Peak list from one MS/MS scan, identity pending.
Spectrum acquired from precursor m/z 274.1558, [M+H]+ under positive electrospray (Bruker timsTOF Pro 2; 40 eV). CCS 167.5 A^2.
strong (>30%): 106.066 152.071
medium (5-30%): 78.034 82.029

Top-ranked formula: C15H19N3O2
Structure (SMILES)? Cc1noc(C(C)C)c1C(=O)NCCc1ccccn1
